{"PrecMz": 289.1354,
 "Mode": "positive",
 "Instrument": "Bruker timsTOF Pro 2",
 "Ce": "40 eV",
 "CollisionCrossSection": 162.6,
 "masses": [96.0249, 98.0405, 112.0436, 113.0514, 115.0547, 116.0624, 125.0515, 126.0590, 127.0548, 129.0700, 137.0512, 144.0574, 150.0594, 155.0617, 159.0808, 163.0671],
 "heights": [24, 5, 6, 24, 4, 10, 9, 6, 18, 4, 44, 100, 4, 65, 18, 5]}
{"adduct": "[M+H]+", "formula": "C16H17FN2O2", "smiles": "COc1cccc(C2CC(O)CN2c2ncccc2F)c1"}
